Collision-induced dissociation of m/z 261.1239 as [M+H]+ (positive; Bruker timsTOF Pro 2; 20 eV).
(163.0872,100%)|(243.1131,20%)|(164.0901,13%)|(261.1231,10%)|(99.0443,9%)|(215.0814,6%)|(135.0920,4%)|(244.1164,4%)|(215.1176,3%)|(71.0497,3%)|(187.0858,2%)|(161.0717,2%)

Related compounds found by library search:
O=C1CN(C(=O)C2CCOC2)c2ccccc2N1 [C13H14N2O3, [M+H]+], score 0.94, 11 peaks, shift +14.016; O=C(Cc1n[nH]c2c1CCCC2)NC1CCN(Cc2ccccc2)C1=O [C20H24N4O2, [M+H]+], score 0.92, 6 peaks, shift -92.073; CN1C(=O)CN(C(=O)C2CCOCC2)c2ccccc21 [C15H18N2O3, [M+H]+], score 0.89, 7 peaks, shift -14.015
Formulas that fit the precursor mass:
C14H16N2O3 (+2.0 ppm), C11H17FN2O4 (-2.4 ppm), C12H18F2N2S (+2.9 ppm), C8H17N6O2P (+6.0 ppm), C9H16F4N2O2 (+7.0 ppm); 18 CHNOPSFCl formulas within 10 ppm
MolecularFormula:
C14H16N2O3
Product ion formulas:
243.1131 C14H15N2O2+, 215.0814 C12H11N2O2+, 163.0872 C9H11N2O+, 135.0920 C8H11N2+, 99.0443 C5H7O2+
Q: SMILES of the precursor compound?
CN1C(=O)CN(C(=O)C2CCOC2)c2ccccc21
